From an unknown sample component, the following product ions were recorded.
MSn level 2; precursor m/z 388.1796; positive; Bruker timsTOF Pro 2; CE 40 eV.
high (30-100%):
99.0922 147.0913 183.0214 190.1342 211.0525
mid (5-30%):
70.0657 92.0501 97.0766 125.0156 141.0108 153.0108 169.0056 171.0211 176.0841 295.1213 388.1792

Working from [M+H]+: M = 388.1796 - 1.0073 = 387.1723 Da.
Accurate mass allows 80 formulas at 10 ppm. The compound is C21H26ClN3O2 (+2.5 ppm, 10 rings plus double bonds).
Product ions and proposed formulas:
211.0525 C11H12ClO2+, loss of C10H15N3
190.1342 C11H16N3+, loss of C10H11ClO2
183.0214 C9H8ClO2+, loss of C12H19N3
153.0108 C8H6ClO+, loss of C13H21N3O
147.0913 C9H11N2+, loss of C12H16ClNO2
99.0922 C5H11N2+, loss of C16H16ClNO2
92.0501 C6H6N+, loss of C15H21ClN2O2
In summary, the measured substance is Clc1cc(CCN2CCN(Cc3cccnc3)CC2)cc2c1OCCCO2, of composition C21H26ClN3O2.
